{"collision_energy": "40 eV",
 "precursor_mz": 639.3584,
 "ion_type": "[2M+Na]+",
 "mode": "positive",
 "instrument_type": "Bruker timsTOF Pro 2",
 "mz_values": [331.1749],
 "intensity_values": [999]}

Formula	C15H24N4O3
Fragments	331.1749 C15H24N4NaO3+
